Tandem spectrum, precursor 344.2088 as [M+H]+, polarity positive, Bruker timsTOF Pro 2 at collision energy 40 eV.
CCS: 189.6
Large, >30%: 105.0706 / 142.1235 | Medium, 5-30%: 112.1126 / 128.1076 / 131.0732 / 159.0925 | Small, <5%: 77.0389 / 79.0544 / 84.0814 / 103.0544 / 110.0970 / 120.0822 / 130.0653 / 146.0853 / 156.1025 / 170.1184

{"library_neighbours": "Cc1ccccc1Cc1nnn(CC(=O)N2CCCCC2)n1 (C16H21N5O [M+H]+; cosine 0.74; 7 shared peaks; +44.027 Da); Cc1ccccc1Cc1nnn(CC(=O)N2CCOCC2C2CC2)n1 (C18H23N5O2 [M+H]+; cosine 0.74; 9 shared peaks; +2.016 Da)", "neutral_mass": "343.2008", "candidate_formulas": "C18H25N5O2 (+2.0 ppm), C13H31FN3O4P (-6.1 ppm), C16H24F3N5 (+9.2 ppm); 29 CHNOPSFCl formulas within 10 ppm", "formula": "C18H25N5O2", "fragments": "170.1184 C9H16NO2+; 142.1235 C8H16NO+; 128.1076 C7H14NO+; 112.1126 C7H14N+; 110.0970 C7H12N+; 105.0706 C8H9+; 84.0814 C5H10N+", "name": "2-{5-[(4-methylphenyl)methyl]-2H-1,2,3,4-tetrazol-2-yl}-1-(2,2,6-trimethylmorpholin-4-yl)ethan-1-one", "smiles": "Cc1ccc(Cc2nnn(CC(=O)N3CC(C)OC(C)(C)C3)n2)cc1"}
